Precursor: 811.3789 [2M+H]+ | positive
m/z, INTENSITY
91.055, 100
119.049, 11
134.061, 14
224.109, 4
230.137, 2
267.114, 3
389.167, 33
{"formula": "C24H24FN3O2", "precursor_ion": "C48H49F2N6O4+", "fragments": "119.049 C8H7O+; 91.055 C7H7+", "groups": "amide, urea, benzene ring, aryl fluoride", "smiles": "NC(=O)c1cccc(CN(Cc2ccccc2)C(=O)NCCc2ccc(F)cc2)c1", "instrument": "Bruker timsTOF Pro 2", "collision_energy": "60 eV", "ccs": "276.0"}
